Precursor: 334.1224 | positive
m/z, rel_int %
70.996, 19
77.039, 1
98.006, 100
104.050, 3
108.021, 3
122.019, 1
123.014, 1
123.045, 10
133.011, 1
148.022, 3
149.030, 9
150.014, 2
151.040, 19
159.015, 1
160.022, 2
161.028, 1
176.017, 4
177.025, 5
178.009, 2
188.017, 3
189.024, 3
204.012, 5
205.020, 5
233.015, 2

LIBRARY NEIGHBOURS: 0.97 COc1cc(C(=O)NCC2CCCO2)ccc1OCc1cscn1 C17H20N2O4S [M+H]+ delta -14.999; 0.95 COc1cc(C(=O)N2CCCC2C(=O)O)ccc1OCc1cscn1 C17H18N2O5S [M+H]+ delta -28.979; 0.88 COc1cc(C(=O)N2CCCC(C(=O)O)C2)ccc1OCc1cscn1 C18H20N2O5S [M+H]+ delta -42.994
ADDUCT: [M+H]+
NEUTRAL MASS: 333.1147
FORMULA: C16H19N3O3S
FRAGMENTS: 151.040 C8H7O3+, 123.045 C7H7O2+, 98.006 C4H4NS+
SMILES: COc1cc(C(=O)N2CCC(N)C2)ccc1OCc1cscn1
INSTRUMENT: Bruker timsTOF Pro 2
COLLISION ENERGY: 60 eV
CCS: 183.6
